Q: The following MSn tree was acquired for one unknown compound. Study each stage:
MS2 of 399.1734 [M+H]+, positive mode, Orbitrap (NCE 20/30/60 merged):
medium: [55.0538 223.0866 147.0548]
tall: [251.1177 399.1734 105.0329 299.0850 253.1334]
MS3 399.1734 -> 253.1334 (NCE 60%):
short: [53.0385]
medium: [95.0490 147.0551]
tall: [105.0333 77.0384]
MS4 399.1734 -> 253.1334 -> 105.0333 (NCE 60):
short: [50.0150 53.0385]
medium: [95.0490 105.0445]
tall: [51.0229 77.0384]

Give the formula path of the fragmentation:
C22H27N2O3S+ -(C6H10O2S)-> C16H17N2O+ -(C9H12N2)-> C7H5O+
Q: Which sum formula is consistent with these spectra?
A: C22H26N2O3S
Q: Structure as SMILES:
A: O=C(c1ccccc1)N1CCCc2ccc(NS(=O)(=O)C3CCCCC3)cc21
